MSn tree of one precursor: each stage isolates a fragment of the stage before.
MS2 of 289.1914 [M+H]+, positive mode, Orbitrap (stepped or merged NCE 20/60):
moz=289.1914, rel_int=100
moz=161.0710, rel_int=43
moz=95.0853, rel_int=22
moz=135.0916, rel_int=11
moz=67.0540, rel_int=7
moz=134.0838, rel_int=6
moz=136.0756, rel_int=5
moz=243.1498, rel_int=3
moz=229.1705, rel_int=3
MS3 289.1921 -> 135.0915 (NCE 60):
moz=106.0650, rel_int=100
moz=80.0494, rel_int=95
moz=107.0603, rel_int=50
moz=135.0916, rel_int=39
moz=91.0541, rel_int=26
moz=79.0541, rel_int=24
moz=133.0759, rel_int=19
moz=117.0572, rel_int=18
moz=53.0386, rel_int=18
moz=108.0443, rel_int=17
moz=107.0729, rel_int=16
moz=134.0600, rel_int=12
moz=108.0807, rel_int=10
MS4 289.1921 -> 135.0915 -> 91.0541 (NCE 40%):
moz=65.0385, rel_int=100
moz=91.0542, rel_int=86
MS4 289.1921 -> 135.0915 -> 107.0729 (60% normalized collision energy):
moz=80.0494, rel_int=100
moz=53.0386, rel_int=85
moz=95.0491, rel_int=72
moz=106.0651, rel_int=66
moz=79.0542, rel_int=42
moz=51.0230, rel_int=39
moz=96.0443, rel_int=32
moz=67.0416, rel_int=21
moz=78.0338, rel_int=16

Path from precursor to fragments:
C17H25N2O2+ -(C9H14O2)-> C8H11N2+ -(CH4N2)-> C7H7+
C17H25N2O2+ -(C9H14O2)-> C8H11N2+ -(CH2N)-> C7H9N+
Which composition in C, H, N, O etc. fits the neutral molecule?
C17H24N2O2
Annotated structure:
COCC1(C(=O)Nc2cnc3c(c2)CCC3)CCCCC1
